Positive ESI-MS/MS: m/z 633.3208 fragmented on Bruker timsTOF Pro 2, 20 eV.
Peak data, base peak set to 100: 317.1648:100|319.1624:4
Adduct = [2M+H]+
Formula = C13H24N4O3S
